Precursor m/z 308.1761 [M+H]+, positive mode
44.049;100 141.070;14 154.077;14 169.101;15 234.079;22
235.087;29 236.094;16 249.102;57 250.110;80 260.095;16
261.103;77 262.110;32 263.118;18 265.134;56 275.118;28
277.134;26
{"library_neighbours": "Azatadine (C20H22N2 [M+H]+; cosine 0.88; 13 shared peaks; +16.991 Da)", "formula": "C19H21N3O", "fragments": "261.103 C17H13N2O+; 250.110 C16H14N2O+; 44.049 C2H6N+", "smiles": "CN1CCC(=C2c3ccccc3CCn3c(C=O)cnc32)CC1", "name": "Alcaftadine", "instrument": "Orbitrap ID-X", "collision_energy": "NCE 60"}
